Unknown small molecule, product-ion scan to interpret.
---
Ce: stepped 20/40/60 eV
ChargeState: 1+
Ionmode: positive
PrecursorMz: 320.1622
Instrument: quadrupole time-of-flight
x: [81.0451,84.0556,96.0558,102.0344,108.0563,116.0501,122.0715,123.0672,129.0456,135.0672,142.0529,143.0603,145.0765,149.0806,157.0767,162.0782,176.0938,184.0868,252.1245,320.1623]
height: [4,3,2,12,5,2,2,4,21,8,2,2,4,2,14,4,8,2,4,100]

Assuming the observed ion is [M+H]+, M is 320.1622 - 1.0073 = 319.1549 Da.
There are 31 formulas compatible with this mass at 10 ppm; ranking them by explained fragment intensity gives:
C17H17N7 +1.2 ppm, 98%
C14H18FN7O -2.4 ppm, 95%
C16H22ClN5 -4.5 ppm, 95%
C14H21N7S -9.4 ppm, 95%
Of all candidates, C17H17N7 explains the product ions best (+1.2 ppm, RDBE 13).
Taking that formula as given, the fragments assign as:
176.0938 C8H10N5+, loss of C9H8N2
157.0767 C10H9N2+, loss of C7H9N5
135.0672 C6H7N4+, loss of C11H11N3
129.0456 C8H5N2+, loss of C9H13N5
102.0344 C7H4N+, loss of C10H14N6
Putative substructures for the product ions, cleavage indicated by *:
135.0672 *c1cncc2nc(C)nn12
102.0344 *c1ccc(C#N)cc1
Which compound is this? 4-(4-{2-methyl-[1,2,4]triazolo[1,5-a]pyrazin-5-yl}piperazin-1-yl)benzonitrile, C17H17N7, SMILES Cc1nc2cncc(N3CCN(c4ccc(C#N)cc4)CC3)n2n1.
